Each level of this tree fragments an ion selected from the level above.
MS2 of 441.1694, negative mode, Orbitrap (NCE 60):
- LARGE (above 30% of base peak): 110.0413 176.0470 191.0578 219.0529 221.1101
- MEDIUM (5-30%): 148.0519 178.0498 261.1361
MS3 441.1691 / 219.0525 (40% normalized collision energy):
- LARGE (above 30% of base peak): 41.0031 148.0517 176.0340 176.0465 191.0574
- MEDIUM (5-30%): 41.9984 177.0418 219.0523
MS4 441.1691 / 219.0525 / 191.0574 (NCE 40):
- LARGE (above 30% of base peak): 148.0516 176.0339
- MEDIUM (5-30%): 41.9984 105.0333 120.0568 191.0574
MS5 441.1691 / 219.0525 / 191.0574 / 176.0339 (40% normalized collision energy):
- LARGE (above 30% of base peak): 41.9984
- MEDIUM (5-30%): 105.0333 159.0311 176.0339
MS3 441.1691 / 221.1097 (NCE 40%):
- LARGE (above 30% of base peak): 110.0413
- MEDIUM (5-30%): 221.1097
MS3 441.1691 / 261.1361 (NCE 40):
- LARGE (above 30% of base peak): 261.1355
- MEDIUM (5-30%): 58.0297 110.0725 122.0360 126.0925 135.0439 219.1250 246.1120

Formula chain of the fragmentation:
C21H22FN6O4-, minus C12H15FN2O gives C9H7N4O3-, minus CO gives C8H7N4O2-, minus CH3 gives C7H4N4O2-
C21H22FN6O4-, minus C9H8N4O3 gives C12H14FN2O-
Adduct	[M-H]-
Formula	C21H23FN6O4
Smiles	Cn1c(=O)[nH]c(=O)c2[nH]c(CCC(=O)N3CCC(C(=O)Nc4cccc(F)c4)CC3)nc21
